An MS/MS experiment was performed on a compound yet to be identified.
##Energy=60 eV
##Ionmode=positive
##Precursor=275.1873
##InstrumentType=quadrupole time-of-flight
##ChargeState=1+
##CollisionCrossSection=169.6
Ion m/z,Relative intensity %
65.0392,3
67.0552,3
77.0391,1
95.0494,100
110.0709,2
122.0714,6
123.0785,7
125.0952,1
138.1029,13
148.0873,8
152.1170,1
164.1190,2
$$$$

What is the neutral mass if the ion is [M+H]+? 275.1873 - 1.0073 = 274.1800 Da.
Entry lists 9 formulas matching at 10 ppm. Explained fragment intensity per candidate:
C12H23FN4O2 -1.8 ppm, 90%
C15H22N4O +2.4 ppm, 100%
C13H27N2O2P -3.6 ppm, 99%
C8H19FN10 +8.0 ppm, 95%
C12H26N4OS -9.9 ppm, 88%
Fragment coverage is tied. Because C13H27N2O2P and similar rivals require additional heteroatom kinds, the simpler C15H22N4O is chosen (+2.4 ppm; RDBE 7).
Identify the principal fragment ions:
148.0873 C8H10N3+, loss of C7H13NO
138.1029 C7H12N3+, loss of C8H11NO
123.0785 C8H11O+, loss of C7H12N4
122.0714 C6H8N3+, loss of C9H15NO
95.0494 C6H7O+, loss of C9H16N4
Substructures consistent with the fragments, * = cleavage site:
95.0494 *Cc1ccc(C)o1
So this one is N-[(5-methylfuran-2-yl)methyl]-2-(propan-2-yl)-5H,6H,7H,8H-[1,2,4]triazolo[1,5-a]pyridin-6-amine, C15H22N4O, with SMILES Cc1ccc(CNC2CCc3nc(C(C)C)nn3C2)o1.
